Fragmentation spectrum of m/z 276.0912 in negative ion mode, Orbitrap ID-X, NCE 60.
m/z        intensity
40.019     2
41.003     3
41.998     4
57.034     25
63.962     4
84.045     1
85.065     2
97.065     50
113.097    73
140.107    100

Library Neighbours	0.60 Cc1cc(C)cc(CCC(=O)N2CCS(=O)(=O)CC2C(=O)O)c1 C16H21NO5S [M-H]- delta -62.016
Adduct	[M-H]-
Neutral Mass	277.0984
Candidate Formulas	C6H18Cl2FN7 (0.0 ppm), C11H19NO5S (+0.3 ppm), C9H13F2N5O3 (-0.6 ppm), C8H17F2NO7 (+4.2 ppm); 13 CHNOPSFCl formulas within 5 ppm
Formula	C11H19NO5S
Precursor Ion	C11H18NO5S-
Fragments	140.107 C8H14NO-, 113.097 C7H13O-, 97.065 C6H9O-, 63.962 O2S-, 57.034 C3H5O-, 41.998 CNO-
Groups	carboxylic acid; amide; sulfone
Smiles	CCCCCC(=O)N1CCS(=O)(=O)CC1C(=O)O
Name	4-Hexanoyl-1,1-dioxo-1,4-thiazinane-3-carboxylic acid
